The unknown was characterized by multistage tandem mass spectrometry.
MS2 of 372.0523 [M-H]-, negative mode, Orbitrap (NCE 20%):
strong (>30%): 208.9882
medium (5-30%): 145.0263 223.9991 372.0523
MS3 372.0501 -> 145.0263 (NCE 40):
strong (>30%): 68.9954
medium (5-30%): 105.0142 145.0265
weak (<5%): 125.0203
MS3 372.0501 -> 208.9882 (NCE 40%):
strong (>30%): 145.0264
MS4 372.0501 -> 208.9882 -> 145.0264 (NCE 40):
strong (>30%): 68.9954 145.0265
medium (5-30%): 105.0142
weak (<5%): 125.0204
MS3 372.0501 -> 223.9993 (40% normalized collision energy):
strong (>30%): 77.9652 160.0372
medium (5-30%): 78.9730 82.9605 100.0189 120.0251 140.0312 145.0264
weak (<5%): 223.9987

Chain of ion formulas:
C16H13F3NO4S- -(C9H9NO4S)-> C7H4F3-
Q: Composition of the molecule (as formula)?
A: C16H14F3NO4S
Q: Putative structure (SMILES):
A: O=C(O)C(Cc1ccccc1)NS(=O)(=O)c1ccccc1C(F)(F)F
